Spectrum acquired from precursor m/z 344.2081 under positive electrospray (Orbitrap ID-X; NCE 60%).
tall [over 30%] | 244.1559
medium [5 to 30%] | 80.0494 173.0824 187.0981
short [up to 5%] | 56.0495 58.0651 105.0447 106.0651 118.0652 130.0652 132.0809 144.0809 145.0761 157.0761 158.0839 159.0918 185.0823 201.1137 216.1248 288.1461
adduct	[M+H]+
formula	C18H25N5O2
smiles	c1cnccc1-c1cc(N2CCCN(C(=O)OC(C)(C)C)CC2)n[nH]1
